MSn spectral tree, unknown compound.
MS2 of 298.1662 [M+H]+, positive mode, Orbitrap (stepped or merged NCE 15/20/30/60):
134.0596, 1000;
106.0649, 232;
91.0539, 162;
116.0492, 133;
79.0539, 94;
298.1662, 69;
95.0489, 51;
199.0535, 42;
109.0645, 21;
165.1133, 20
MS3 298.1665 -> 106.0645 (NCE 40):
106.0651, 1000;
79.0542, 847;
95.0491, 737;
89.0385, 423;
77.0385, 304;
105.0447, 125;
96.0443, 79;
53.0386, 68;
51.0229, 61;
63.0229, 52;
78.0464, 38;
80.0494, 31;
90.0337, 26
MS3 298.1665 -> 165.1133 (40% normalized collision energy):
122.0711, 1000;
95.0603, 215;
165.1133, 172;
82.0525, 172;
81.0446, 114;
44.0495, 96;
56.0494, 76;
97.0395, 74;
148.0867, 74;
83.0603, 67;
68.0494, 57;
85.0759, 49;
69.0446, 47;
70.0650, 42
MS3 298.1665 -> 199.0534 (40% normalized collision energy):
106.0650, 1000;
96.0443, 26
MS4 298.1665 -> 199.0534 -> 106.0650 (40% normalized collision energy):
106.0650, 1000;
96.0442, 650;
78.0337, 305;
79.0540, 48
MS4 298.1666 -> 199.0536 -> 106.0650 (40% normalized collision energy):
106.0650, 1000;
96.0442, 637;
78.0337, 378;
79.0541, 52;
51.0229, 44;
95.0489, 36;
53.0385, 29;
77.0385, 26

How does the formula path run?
C16H20N5O+ -(C9H12N4O)-> C7H8N+
C16H20N5O+ -(C8H7NO)-> C8H13N4+
- Proposed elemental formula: C16H19N5O
- What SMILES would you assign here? CNc1ccccc1C(=O)N1CCN(c2cnccn2)CC1
